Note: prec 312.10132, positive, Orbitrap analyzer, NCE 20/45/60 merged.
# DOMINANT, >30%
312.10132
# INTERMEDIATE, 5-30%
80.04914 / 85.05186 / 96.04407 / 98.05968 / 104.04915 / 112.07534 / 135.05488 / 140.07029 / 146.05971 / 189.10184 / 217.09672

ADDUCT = [M+H]+
NEUTRAL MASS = 311.0940
PRECURSOR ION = C13H18N3O4S+
FRAGMENTS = 189.10184 C11H13N2O+, 140.07029 C7H10NO2+, 135.05488 C7H7N2O+, 112.07534 C6H10NO+, 98.05968 C5H8NO+, 96.04407 C5H6NO+, 85.05186 C4H7NO+, 80.04914 C5H6N+
FORMULA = C13H17N3O4S
RDBE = 7
GROUPS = amide, sulfonamide, pyridine, morpholine
SMILES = CNS(=O)(=O)c1ccc(C(=O)N2CCOCC23CC3)cn1
